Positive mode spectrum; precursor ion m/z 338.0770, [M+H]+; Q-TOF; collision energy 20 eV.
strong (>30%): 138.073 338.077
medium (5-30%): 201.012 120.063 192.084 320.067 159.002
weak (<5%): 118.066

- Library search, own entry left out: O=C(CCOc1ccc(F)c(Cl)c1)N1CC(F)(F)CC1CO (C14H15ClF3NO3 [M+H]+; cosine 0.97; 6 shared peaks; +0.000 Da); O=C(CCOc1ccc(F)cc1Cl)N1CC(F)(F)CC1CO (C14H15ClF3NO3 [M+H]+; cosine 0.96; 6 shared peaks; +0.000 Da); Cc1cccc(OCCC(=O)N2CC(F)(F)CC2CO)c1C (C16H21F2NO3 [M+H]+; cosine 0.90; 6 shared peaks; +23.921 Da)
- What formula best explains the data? C14H15ClF3NO3
- Calc. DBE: 6
- Annotation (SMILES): O=C(CCOc1ccc(Cl)c(F)c1)N1CC(F)(F)CC1CO
